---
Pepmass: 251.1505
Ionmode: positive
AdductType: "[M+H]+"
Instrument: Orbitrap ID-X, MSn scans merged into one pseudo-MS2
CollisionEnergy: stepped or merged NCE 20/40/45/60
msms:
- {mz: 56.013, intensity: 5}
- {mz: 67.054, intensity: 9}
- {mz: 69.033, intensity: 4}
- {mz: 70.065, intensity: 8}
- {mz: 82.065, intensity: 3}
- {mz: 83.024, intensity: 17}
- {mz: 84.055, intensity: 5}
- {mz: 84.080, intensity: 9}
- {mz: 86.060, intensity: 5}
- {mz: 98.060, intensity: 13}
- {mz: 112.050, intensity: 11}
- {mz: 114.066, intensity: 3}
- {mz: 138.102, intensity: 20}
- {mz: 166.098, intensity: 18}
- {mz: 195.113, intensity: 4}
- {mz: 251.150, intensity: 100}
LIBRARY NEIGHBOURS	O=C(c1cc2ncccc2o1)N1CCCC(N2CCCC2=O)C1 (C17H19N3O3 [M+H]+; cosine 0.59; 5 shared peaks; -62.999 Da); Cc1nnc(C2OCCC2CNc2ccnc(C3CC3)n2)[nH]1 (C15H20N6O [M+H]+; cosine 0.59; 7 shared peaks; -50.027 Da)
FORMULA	C12H18N4O2
FRAGMENTS	166.098 C8H12N3O+, 138.102 C7H12N3+, 112.050 C4H6N3O+, 98.060 C5H8NO+, 83.024 C3H3N2O+
SMILES	Cc1nnc(N2CCCC(N3CCCC3=O)C2)o1
